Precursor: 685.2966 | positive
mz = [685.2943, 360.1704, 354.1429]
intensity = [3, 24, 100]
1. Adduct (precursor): [2M+Na]+
2. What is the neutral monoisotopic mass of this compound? 331.1532
3. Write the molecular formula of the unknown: C17H21N3O4
4. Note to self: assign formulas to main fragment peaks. 354.1429 C17H21N3NaO4+
5. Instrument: Bruker timsTOF Pro 2
6. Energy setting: stepped 20/40/60 eV
7. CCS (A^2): 265.3
